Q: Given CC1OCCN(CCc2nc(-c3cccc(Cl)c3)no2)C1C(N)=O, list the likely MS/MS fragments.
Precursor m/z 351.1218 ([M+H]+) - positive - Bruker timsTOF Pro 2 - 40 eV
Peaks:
Big peaks [over 30%]: [100.076 [C5H10NO+]]
Mid-size peaks [5 to 30%]: [157.098 [C7H13N2O2+], 112.076 [C6H10NO+]]
Small peaks [up to 5%]: [129.103 [C6H13N2O+], 82.066 [C5H8N+]]
Collision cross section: 179.5
